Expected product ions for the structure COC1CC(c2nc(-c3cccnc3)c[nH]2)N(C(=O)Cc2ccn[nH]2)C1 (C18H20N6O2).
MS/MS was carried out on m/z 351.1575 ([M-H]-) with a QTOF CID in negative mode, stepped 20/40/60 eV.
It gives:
<mz_values>144.0565 158.0724 169.0518 184.0880 185.0839 209.0823 211.0991 243.1250 319.1307 351.1578</mz_values>
<intensity_values>46 22 112 143 27 124 279 999 25 160</intensity_values>
<ann>"C8H6N3-" "C9H8N3-" "C9H5N4-" "C11H10N3-" "C10H9N4-" "C12H9N4-" "C12H11N4-" "C13H15N4O-" "C17H15N6O-" "C18H19N6O2-"</ann>
CCS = 194.6
